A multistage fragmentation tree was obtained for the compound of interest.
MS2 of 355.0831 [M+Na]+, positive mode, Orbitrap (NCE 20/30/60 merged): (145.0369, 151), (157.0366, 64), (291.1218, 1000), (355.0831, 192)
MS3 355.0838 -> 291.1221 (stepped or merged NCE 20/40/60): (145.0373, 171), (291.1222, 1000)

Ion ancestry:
C15H16N4NaO3S+ -(O2S)-> C15H16N4NaO+
- Formula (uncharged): C15H16N4O3S
- Resolved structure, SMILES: c1ccc2c(c1)N(CCNC(=O)c1ccccn1)S(=O)(=O)N2C
